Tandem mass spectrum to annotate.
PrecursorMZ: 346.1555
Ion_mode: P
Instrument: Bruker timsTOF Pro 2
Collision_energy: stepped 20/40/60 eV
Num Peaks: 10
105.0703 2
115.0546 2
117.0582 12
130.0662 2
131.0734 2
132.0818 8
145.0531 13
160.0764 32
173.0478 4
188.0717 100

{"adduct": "[M+H]+", "formula": "C21H19N3O2", "groups": "amide; lactam; nitrile; benzene ring", "smiles": "CC1(C)C(=O)Nc2cc(C(=O)NC3(c4cccc(C#N)c4)CC3)ccc21"}
